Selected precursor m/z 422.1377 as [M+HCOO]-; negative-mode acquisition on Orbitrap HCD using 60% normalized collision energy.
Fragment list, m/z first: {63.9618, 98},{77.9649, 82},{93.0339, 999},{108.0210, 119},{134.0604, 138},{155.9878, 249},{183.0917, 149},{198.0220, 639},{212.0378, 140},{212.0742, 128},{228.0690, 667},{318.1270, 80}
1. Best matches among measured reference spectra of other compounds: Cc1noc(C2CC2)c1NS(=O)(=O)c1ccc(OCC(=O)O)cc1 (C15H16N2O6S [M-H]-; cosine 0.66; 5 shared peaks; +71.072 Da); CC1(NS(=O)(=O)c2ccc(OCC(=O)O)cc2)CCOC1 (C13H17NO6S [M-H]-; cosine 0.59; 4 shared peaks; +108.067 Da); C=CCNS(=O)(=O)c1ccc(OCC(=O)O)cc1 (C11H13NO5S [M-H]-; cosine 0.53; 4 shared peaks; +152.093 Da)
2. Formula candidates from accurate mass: C12H26Cl2FN5O3 (-0.5 ppm), C18H26ClF2NOS (+0.9 ppm), C12H24N7O3PS (-1.1 ppm), C18H23N3O4S (-3.8 ppm), C11H23ClF3N7S (+5.0 ppm); 47 CHNOPSFCl formulas within 5 ppm
3. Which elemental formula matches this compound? C18H23N3O4S
4. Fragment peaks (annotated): 228.0690 C10H14NO3S-, 212.0742 C10H14NO2S-, 212.0378 C9H10NO3S-, 198.0220 C8H8NO3S-, 134.0604 C8H8NO-, 93.0339 C6H5O-, 77.9649 NO2S-, 63.9618 O2S-
5. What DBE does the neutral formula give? 9
6. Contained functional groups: amide; sulfonamide; benzene ring; pyridine
7. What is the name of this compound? 2-[4-(butan-2-ylsulfamoyl)phenoxy]-N-(pyridin-4-ylmethyl)acetamide
8. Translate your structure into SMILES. CCC(C)NS(=O)(=O)c1ccc(OCC(=O)NCc2ccncc2)cc1
